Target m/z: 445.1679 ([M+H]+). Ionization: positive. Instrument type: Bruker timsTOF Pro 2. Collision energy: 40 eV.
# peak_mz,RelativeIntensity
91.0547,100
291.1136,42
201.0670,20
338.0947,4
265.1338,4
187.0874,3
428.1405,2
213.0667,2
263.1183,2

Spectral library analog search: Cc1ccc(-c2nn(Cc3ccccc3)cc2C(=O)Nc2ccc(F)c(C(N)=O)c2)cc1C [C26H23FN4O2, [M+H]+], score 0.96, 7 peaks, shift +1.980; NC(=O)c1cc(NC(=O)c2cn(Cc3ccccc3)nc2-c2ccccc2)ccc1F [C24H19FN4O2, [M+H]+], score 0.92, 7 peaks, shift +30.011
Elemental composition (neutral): C25H21FN4O3
Can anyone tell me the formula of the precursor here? C25H22FN4O3+
Interpreted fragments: 338.0947 C18H13FN3O3+; 265.1338 C17H17N2O+; 91.0547 C7H7+
Any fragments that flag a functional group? 91.0547 = benzyl/tropylium
What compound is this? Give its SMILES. COc1cccc(-c2nn(Cc3ccccc3)cc2C(=O)Nc2ccc(F)c(C(N)=O)c2)c1
